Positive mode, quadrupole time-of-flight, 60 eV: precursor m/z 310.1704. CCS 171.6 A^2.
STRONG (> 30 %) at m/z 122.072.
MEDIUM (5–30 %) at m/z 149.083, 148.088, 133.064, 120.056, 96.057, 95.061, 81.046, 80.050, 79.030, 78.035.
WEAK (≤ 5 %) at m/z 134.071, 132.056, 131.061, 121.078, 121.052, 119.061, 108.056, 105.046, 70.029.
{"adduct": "[M+H]+", "formula": "C14H23N5OS", "smiles": "CCC(CSC)NC(=O)N1CCN(c2ncccn2)CC1"}
